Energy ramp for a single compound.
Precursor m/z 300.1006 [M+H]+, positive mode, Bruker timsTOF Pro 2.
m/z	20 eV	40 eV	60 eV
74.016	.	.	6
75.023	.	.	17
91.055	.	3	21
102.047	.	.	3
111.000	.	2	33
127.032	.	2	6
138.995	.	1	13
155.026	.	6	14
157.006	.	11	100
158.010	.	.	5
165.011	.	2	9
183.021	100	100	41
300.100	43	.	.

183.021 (C9H8ClO2+) is most intense at low collision energy but is overtaken by 157.006 (C7H6ClO2+) at high collision energy.
fragments: 183.021 C9H8ClO2+; 157.006 C7H6ClO2+; 155.026 C8H8ClO+; 138.995 C7H4ClO+; 111.000 C6H4Cl+; 91.055 C7H7+; 75.023 C6H3+
formula: C14H18ClNO4
smiles: OCC1CN(Cc2cc3c(cc2Cl)OCCO3)CC1O
